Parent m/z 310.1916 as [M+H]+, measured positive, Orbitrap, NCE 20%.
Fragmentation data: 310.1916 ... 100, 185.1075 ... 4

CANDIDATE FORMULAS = C19H23N3O (+0.7 ppm), C9H21F2N9O (+2.0 ppm), C17H28NO2P (-4.7 ppm); 7 CHNOPSFCl formulas within 5 ppm
FORMULA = C19H23N3O
SMILES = Cn1nccc1-c1ccc(CCNC(=O)C2CC=CCC2)cc1
NAME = N-{2-[4-(1-methyl-1H-pyrazol-5-yl)phenyl]ethyl}cyclohex-3-ene-1-carboxamide
